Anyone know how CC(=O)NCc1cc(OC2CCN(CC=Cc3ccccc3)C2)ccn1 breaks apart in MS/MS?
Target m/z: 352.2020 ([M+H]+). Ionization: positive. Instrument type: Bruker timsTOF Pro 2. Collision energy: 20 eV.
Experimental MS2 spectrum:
+++ 30-100%	352.202 [C21H26N3O2+] 186.128 [C13H16N+] 117.071 [C9H9+]
++ 5-30%	167.082 [C8H11N2O2+]
+ 0-5%	283.145 115.055 [C9H7+]
CCS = 185.6
